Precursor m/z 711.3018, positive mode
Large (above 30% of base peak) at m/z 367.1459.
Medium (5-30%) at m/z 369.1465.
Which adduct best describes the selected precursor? [2M+Na]+
Monoisotopic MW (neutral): 344.1558
Formula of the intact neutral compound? C19H24N2O2S
Instrument: Bruker timsTOF Pro 2
Energy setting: 40 eV
CCS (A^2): 247.7
